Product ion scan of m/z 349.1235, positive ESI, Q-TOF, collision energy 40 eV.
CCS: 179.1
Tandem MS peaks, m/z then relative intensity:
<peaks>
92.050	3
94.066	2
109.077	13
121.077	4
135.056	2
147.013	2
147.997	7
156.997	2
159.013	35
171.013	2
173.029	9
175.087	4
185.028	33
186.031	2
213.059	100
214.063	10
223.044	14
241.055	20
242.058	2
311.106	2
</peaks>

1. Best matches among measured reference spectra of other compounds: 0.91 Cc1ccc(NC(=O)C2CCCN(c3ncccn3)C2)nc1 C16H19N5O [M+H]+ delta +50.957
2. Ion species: [M+H]+
3. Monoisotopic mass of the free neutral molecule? 348.1153
4. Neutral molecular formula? C17H18ClFN4O
5. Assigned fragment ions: 213.059 C10H11ClFN2+; 185.028 C8H7ClFN2+; 159.013 C6H5ClFN2+
6. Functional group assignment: amide; pyridine; piperidine; aryl fluoride; aryl chloride
7. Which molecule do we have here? 1-(5-chloro-3-fluoropyridin-2-yl)-N-(5-methylpyridin-2-yl)piperidine-3-carboxamide
8. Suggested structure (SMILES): Cc1ccc(NC(=O)C2CCCN(c3ncc(Cl)cc3F)C2)nc1
